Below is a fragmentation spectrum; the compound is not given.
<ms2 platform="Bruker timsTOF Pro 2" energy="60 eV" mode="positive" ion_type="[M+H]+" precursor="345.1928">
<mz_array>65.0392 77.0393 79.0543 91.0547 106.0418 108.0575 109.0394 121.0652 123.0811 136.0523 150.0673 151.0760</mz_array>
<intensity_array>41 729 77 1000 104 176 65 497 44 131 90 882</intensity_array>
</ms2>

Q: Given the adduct [M+H]+, what is the neutral mass? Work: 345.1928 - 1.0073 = 344.1855 Da.
Mass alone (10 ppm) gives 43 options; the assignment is C18H24N4O3, error +2.0 ppm, RDBE 9.
Working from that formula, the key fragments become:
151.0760 C9H11O2+, loss of C9H14N4O
121.0652 C8H9O+, loss of C10H16N4O2
108.0575 C5H6N3+, loss of C13H19NO3
91.0547 C7H7+, loss of C11H18N4O3; benzyl/tropylium
77.0393 C6H5+, loss of C12H20N4O3; phenyl
Fragments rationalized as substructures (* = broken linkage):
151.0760 *Cc1cc(OC)cc(OC)c1
Compound: N-{1-[(3,5-dimethoxyphenyl)methyl]pyrrolidin-3-yl}-6-methoxypyrimidin-4-amine. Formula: C18H24N4O3. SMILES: COc1cc(CN2CCC(Nc3cc(OC)ncn3)C2)cc(OC)c1.
